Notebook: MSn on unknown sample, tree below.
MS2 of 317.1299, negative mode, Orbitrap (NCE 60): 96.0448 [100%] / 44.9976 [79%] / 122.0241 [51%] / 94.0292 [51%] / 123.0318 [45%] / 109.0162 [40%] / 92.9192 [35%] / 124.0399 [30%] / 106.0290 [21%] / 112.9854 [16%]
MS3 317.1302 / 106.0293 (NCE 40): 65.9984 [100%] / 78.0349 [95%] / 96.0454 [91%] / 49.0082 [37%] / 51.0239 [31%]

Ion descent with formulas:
C17H18FN2O3-, minus C11H14FNO2 gives C6H4NO-
1. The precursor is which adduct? [M-H]-
2. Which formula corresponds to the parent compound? C17H19FN2O3
3. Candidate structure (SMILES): CCOc1cn(C)c(C(=O)NCCc2ccc(F)cc2)cc1=O
